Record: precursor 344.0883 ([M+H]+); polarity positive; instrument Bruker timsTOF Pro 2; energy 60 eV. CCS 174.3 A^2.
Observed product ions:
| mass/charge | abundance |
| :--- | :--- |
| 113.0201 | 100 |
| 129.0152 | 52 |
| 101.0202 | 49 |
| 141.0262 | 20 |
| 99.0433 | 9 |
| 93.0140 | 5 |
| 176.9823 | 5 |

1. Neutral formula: C14H15F2N3O3S
2. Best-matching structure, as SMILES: O=S(=O)(Nc1nnc(CC2CCCC2)o1)c1c(F)cccc1F
3. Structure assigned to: N-[5-(cyclopentylmethyl)-1,3,4-oxadiazol-2-yl]-2,6-difluorobenzene-1-sulfonamide
